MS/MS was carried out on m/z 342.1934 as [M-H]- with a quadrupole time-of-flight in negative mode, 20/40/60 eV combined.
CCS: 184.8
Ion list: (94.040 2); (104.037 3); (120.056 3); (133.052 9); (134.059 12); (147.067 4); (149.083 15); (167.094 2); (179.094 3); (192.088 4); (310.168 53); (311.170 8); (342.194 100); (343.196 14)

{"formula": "C18H25N5O2", "smiles": "COC1CN(CC(=O)NCCc2ccccc2C)CC1c1c[nH]nn1"}
